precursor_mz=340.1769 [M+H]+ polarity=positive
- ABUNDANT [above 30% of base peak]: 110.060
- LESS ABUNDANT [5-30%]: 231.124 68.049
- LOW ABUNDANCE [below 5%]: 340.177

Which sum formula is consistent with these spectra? C18H21N5O2
Compound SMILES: Cc1noc(C)c1CN1CCCC(c2nc(-c3ccncc3)no2)C1
MS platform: Orbitrap ID-X
CE: NCE 30
